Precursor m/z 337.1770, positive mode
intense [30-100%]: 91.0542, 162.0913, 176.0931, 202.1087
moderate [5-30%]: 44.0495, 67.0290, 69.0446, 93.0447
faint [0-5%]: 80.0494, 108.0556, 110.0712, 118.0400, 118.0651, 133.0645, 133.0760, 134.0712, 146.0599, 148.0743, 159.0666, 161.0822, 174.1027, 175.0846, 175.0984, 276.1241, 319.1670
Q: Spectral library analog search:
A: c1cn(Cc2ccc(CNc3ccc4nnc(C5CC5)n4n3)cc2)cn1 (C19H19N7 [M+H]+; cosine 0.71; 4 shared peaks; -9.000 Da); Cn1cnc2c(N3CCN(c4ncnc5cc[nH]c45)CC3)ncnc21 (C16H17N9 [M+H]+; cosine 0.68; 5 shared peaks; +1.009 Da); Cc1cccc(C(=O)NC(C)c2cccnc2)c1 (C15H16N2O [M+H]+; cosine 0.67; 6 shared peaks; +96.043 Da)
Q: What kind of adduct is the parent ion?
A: [M+H]+
Q: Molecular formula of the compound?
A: C18H20N6O
Q: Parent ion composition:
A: C18H21N6O+
Q: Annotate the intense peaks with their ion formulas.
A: 202.1087 C10H12N5+; 176.0931 C8H10N5+; 162.0913 C10H12NO+; 93.0447 C5H5N2+; 91.0542 C7H7+; 69.0446 C3H5N2+; 67.0290 C3H3N2+; 44.0495 C2H6N+
Q: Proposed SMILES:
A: Cc1nc(NCCNC(=O)Cc2ccccc2)cc(-n2cccn2)n1
Q: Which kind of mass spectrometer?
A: Orbitrap ID-X
Q: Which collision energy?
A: NCE 60
